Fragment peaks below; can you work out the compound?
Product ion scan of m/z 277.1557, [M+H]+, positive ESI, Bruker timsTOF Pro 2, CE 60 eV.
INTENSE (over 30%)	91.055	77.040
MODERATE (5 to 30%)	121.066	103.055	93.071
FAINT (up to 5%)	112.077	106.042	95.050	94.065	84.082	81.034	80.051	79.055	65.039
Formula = C15H20N2O3
Smiles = CC1(C(=O)N2CCCc3occc3C2)CCC(=O)NC1
